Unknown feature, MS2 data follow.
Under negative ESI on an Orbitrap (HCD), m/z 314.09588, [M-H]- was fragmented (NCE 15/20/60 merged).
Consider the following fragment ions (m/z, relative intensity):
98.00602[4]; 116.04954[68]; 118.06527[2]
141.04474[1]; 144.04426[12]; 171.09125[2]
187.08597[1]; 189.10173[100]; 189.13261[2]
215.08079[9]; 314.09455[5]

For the [M-H]- case the neutral comes to 314.09588 + 1.0073 = 315.1032 Da.
5 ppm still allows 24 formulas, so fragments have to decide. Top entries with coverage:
C13H15F2N3O4 +0.3 ppm, 97%
C16H17N3O2S -3.1 ppm, 99%
C16H14FN3O3 +3.9 ppm, 97%
Explained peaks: C16H17N3O2S ties C13H15F2N3O4. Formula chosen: C16H17N3O2S (-3.1 ppm, RDBE 10).
Annotated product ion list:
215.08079 C12H11N2O2-, loss of C4H5NS
189.10173 C11H13N2O-, loss of C5H3NOS
144.04426 C9H6NO-, loss of C7H10N2OS
116.04954 C8H6N-, loss of C8H10N2O2S
98.00602 C4H4NS-, loss of C12H12N2O2
Structural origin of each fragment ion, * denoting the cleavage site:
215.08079 *C(=O)N1c2ccccc2CC1C(=O)NCC
189.10173 *N1c2ccccc2CC1C(=O)NCC
116.04954 *C1Cc2ccccc2N1*
98.00602 *Nc1cccs1
Match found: C16H17N3O2S / CCNC(=O)C1Cc2ccccc2N1C(=O)Nc1cccs1
